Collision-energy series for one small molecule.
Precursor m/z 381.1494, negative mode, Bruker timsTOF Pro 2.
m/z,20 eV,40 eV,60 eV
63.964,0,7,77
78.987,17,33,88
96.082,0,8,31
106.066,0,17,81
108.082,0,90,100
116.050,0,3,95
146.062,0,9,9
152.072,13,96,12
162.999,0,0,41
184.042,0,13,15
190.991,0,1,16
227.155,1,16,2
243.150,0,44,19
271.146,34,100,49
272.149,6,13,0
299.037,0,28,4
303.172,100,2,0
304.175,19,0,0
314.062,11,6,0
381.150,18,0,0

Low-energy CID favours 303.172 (C17H23N2O3-), whereas high-energy CID favours 108.082 (C7H10N-).
Adduct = [M-H]-
Fragments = 303.172 C17H23N2O3-; 271.146 C16H19N2O2-; 243.150 C15H19N2O-; 227.155 C15H19N2-; 152.072 C8H10NO2-; 116.050 C8H6N-; 108.082 C7H10N-; 106.066 C7H8N-
Formula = C18H26N2O5S
Smiles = COC(=O)C1(NC(=O)CN(c2ccccc2C)S(C)(=O)=O)CCCCC1
